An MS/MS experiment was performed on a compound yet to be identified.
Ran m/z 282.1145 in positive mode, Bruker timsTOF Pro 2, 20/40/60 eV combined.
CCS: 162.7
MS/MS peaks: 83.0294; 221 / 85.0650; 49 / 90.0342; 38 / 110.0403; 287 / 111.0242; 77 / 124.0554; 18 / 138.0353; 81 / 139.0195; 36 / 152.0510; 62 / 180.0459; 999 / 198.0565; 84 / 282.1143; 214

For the [M+H]+ case the neutral comes to 282.1145 - 1.0073 = 281.1072 Da.
Exam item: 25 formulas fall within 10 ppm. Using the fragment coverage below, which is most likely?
C7H16FN7O2S +0.7 ppm, 94%
C14H16FNO4 +3.2 ppm, 100%
C8H17FN5O3P +6.8 ppm, 89%
C14H17ClFN3 -8.1 ppm, 92%
C7H13F2N7O3 +8.6 ppm, 92%
Since C14H16FNO4 explains more fragment intensity than any rival, it was chosen (+3.2 ppm, RDBE 7).
Explained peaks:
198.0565 C9H9FNO3+, loss of C5H8O
180.0459 C9H7FNO2+, loss of C5H10O2
152.0510 C8H7FNO+, loss of C6H10O3
138.0353 C7H5FNO+, loss of C7H12O3
111.0242 C6H4FO+, loss of C8H13NO3
110.0403 C6H5FN+, loss of C8H12O4
85.0650 C5H9O+, loss of C9H8FNO3
Assign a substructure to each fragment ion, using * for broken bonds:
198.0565 *OC(=O)c1cc(NC(C)=O)ccc1F
180.0459 *C(=O)c1cc(NC(C)=O)ccc1F
152.0510 *c1cc(NC(C)=O)ccc1F
110.0403 *Nc1ccc(F)c(*)c1
Spectrum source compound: CC(=O)Nc1ccc(F)c(C(=O)OCC2(C)COC2)c1, C14H16FNO4.
